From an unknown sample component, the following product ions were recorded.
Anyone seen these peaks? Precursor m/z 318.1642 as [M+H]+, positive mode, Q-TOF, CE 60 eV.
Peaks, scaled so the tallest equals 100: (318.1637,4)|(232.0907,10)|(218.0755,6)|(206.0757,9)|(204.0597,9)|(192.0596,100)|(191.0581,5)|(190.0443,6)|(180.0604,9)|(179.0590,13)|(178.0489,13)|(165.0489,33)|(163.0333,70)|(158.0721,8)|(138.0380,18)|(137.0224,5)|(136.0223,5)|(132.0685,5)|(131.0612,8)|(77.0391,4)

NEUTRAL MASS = 317.1562
PRECURSOR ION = C17H24N3OS+
FRAGMENTS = 192.0596 C9H10N3S+, 165.0489 C8H9N2S+, 163.0333 C8H7N2S+
FORMULA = C17H23N3OS
RDBE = 8
GROUPS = aniline nitrogen, piperidine, thiophene, pyrimidine
SMILES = Cc1sc2ncnc(N3CCC(C4CCOC4)CC3)c2c1C
